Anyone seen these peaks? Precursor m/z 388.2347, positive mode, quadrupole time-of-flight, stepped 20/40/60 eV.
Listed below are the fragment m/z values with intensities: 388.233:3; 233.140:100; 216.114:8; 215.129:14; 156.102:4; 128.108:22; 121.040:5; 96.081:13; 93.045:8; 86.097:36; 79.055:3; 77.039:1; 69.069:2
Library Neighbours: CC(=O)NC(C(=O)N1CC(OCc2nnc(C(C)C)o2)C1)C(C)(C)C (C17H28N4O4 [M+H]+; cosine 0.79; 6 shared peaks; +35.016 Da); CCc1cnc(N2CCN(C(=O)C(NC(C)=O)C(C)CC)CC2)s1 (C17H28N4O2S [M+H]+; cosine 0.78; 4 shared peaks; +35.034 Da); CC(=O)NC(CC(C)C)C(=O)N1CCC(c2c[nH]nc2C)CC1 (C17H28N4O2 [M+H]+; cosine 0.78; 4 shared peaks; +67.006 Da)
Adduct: [M+H]+
Neutral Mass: 387.2270
Formula: C20H29N5O3
Smiles: C1C2CCC(CN2C(=O)C(NC(C)=O)C(C)(C)C)N1C(=O)c1cnc(C)cn1
